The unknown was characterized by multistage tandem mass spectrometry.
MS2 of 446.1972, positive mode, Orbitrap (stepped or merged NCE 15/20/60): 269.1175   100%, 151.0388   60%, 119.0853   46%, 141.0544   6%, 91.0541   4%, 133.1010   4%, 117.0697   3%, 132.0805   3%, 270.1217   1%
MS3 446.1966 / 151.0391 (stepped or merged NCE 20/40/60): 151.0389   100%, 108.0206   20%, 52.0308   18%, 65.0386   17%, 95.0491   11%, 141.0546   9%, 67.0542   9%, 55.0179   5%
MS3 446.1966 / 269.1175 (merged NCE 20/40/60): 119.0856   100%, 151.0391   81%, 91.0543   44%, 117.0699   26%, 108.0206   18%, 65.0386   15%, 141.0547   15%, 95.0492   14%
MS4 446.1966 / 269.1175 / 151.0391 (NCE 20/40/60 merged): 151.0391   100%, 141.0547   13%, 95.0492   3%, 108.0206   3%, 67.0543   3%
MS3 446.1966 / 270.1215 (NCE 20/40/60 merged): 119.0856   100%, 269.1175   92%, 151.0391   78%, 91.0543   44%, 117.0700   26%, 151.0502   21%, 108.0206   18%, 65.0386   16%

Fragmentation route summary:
C27H28NO5+, minus C19H21NO2 gives C8H7O3+
C27H28NO5+, minus C10H11NO2 gives C17H17O3+, minus C9H10 gives C8H7O3+
- Fragmented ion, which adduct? [M+H]+
- Empirical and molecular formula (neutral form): C27H27NO5
- Top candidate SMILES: COc1ccc(C(=O)NC2(C(=O)O)Cc3ccccc3C2)cc1OCCc1cccc(C)c1
